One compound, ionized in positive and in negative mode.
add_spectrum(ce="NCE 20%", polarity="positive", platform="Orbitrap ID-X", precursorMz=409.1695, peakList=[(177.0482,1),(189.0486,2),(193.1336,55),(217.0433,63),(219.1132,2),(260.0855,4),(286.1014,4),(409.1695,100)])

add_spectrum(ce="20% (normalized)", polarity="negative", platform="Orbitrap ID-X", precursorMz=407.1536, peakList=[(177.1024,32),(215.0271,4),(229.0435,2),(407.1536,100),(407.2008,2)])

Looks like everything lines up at 408.1622 from 409.1695 as [M+H]+; 408.1609 from 407.1536 as [M-H]- neutral.
So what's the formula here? C22H24N4O2S. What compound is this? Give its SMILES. COc1ccccc1N1CCN(C(=O)Cc2csc(Nc3ccccc3)n2)CC1.
